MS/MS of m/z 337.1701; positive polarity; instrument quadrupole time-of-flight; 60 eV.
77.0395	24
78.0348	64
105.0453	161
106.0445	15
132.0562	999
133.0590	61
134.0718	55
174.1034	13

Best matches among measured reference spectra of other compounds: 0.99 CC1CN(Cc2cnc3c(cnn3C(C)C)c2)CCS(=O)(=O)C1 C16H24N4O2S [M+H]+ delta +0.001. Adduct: [M+H]+. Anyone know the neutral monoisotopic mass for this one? 336.1620. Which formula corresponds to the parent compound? C16H24N4O2S. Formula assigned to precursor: C16H25N4O2S+. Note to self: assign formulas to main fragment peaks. 134.0718 C7H8N3+, 132.0562 C7H6N3+. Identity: 7-methyl-4-{[1-(propan-2-yl)-1H-pyrazolo[3,4-b]pyridin-5-yl]methyl}-1lambda6,4-thiazepane-1,1-dione. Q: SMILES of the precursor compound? CC(C)n1ncc2cc(CN3CCC(C)S(=O)(=O)CC3)cnc21.
